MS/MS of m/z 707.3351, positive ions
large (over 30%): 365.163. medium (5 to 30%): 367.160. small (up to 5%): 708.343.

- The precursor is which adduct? [2M+Na]+
- What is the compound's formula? C15H26N4O3S
- MS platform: Bruker timsTOF Pro 2
- Energy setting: 20 eV
- Collision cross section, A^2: 257.1
